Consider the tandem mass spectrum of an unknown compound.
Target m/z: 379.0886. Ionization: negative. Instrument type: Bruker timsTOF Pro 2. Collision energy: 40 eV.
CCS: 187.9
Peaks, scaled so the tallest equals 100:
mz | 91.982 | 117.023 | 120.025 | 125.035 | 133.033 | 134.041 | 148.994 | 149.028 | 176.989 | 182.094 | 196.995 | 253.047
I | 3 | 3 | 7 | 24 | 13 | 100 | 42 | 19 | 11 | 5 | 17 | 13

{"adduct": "[M-H]-", "formula": "C16H17FN4O4S", "smiles": "C(c1ccc(F)cc1C#N)S(=O)(=O)N1CC(C)OC(c2nc(C)no2)C1"}
